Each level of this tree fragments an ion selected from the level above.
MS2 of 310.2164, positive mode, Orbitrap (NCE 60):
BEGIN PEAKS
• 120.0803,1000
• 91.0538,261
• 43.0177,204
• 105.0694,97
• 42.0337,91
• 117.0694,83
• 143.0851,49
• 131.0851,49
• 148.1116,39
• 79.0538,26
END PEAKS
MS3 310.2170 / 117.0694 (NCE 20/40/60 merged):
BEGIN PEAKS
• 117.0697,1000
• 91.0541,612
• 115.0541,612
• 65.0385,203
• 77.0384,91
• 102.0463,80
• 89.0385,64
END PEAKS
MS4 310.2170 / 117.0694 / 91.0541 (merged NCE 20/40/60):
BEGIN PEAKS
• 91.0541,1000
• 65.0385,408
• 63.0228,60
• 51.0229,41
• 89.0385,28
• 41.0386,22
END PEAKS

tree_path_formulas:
C21H28NO+, minus C12H19NO gives C9H9+, minus C2H2 gives C7H7+
Q: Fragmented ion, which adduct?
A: [M+H]+
Q: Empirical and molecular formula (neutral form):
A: C21H27NO
Q: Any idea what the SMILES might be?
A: c1ccccc1C1C(C)C(C)(O)C(C)C(c2ccccc2)N1C
